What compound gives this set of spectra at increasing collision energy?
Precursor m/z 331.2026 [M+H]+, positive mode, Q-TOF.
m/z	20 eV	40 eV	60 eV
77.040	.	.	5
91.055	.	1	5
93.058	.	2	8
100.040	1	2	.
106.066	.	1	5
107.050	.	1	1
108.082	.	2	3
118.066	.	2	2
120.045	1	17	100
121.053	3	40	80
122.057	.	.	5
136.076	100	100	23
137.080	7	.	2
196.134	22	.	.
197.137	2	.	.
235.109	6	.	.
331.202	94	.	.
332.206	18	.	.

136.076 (C8H10NO+) rules the low-energy spectrum, and 120.045 (C7H6NO+) rules the high-energy one.
Give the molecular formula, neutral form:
C19H26N2O3
Give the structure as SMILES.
COc1ccccc1N1CC(C(=O)NC2CCC(C)CC2)CC1=O
